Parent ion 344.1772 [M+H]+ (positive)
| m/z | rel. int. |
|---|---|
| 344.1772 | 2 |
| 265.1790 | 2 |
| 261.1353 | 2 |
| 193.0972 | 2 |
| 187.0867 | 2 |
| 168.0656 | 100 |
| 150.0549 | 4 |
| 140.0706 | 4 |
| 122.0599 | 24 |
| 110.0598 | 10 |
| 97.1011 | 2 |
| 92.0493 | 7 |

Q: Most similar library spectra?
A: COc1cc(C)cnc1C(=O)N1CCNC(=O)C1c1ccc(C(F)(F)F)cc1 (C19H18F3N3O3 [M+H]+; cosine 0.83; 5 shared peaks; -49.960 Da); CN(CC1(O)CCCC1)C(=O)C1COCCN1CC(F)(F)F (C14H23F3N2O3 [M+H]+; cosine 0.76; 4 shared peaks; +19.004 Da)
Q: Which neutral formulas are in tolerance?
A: C19H22FN3O2 (+0.9 ppm), C12H22FN9S (-1.1 ppm), C11H29N5O3S2 (-3.7 ppm), C22H21N3O (+4.3 ppm); 22 CHNOPSFCl formulas within 5 ppm
Q: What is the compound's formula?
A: C19H22FN3O2
Q: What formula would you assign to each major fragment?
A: 150.0549 C8H8NO2+; 122.0599 C7H8NO+; 110.0598 C6H8NO+; 92.0493 C6H6N+
Q: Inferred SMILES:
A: COc1cc(C)cnc1C(=O)N1CCN(c2cccc(F)c2)CC1C
Q: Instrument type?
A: Orbitrap ID-X
Q: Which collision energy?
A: NCE 30
